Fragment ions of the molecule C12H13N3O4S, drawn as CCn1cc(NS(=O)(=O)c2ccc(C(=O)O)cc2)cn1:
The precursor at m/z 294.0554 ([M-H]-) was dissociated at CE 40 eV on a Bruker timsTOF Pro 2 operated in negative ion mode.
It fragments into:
#Mass Intensity
63.9622 41
76.0320 580
77.0398 111
93.0338 39
110.0726 73
110.0755 29
121.0297 37
137.0246 44
139.9939 999
141.0017 739
174.0335 47
CCS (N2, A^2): 164.1
